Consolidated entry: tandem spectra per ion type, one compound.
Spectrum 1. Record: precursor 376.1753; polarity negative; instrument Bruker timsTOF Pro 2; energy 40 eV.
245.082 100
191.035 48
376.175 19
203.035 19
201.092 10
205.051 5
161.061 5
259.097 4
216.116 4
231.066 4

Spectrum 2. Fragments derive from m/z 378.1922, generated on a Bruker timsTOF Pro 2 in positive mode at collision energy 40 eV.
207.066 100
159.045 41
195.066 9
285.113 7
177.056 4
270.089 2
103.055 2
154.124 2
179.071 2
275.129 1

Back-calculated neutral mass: 377.1826 from 376.1753 as [M-H]-; 377.1849 from 378.1922 as [M+H]+.
1. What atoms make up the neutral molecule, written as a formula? C20H27NO6
2. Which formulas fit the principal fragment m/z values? from the [M+H]+ precursor, 285.113 C17H17O4+; 207.066 C11H11O4+; 195.066 C10H11O4+; 177.056 C10H9O3+; 159.045 C10H7O2+
3. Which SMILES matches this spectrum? COc1c(C)c2c(c(O)c1CC=C(C)CCC(=O)NCC(C)O)C(=O)OC2
